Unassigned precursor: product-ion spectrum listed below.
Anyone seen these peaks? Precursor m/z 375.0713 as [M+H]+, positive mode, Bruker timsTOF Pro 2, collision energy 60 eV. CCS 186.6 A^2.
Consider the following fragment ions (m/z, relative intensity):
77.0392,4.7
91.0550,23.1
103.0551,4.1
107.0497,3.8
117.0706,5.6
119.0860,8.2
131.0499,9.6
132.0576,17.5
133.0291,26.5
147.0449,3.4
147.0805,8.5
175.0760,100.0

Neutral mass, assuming [M+H]+: 375.0713 - 1.0073 = 374.0640 Da.
Allowing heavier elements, C18H19BrN2O2 fits at +2.8 ppm (RDBE 10).
MS2 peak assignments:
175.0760 C11H11O2+, loss of C7H9BrN2
133.0291 C8H5O2+, loss of C10H15BrN2
132.0576 C9H8O+, loss of C9H12BrN2O
131.0499 C9H7O+, loss of C9H13BrN2O
91.0550 C7H7+, loss of C11H13BrN2O2
Which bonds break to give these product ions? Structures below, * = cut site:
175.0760 *C(=O)c1ccc2c(c1)C(C)(C)CO2
The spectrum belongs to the C18H19BrN2O2 compound CC1(C)COc2ccc(C(=O)NC(C)c3ccc(Br)cn3)cc21.
